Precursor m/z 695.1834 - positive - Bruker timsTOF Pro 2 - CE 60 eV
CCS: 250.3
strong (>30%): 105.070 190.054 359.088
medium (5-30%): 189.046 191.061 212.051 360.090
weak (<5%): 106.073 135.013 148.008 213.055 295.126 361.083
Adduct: [2M+Na]+
Neutral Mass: 336.0966
Formula: C16H20N2O2S2
Fragments: 212.051 C11H11NNaS+, 189.046 C8H10N2NaS+, 105.070 C8H9+
Smiles: Cc1ccccc1CS(=O)(=O)N1CCCCC1c1nccs1
